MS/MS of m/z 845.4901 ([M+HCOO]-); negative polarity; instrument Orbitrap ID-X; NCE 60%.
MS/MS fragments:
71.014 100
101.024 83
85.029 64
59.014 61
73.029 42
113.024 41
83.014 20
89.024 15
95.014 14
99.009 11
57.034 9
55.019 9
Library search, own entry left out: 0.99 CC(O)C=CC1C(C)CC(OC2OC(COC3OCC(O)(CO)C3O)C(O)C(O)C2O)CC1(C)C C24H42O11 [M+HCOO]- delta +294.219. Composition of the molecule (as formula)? C42H72O14. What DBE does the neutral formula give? 7. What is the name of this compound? Mogroside II-A2. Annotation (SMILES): CC(CCC(O)C(C)(C)O)C1CCC2(C)C3CC=C4C(CCC(OC5OC(COC6OC(CO)C(O)C(O)C6O)C(O)C(O)C5O)C4(C)C)C3(C)C(O)CC12C.
